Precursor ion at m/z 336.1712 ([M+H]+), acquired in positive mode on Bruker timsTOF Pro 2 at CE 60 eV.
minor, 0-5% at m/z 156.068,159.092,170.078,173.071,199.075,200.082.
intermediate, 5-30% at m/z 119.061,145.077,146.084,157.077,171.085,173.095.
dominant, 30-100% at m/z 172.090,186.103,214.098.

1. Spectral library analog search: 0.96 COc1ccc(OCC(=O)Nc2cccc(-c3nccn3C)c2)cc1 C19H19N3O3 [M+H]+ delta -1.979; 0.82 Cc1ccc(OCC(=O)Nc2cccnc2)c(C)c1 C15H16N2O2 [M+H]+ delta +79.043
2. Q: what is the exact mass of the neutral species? 335.1634
3. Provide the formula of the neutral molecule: C20H21N3O2
4. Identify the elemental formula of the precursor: C20H22N3O2+
5. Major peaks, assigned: 214.098 C12H12N3O+; 186.103 C11H12N3+; 159.092 C10H11N2+; 157.077 C10H9N2+; 156.068 C10H8N2+; 145.077 C9H9N2+
6. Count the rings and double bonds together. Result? 12
7. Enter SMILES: Cc1cccc(C)c1OCC(=O)Nc1cccc(-c2nccn2C)c1
